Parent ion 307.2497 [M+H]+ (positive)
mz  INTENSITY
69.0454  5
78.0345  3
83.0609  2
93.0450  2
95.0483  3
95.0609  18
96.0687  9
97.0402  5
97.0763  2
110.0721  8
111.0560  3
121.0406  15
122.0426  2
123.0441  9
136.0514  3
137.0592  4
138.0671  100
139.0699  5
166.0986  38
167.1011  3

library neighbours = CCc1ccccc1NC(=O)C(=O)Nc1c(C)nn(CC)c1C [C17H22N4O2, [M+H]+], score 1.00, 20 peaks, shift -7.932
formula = C17H30N4O
smiles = CCC1CCC(N(C)C(=O)Nc2c(C)nn(CC)c2C)CC1
instrument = Bruker timsTOF Pro 2
collision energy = 60 eV
ccs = 186.3
